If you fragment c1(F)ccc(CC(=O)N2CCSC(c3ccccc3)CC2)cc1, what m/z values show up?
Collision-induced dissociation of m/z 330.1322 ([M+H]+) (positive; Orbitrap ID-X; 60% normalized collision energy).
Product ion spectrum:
61.010=0.15 = C2H5S+
90.037=0.35 = C3H8NS+
91.054=0.07 = C7H7+
109.045=0.74 = C7H6F+
115.054=0.22 = C9H7+
117.070=1.00 = C9H9+
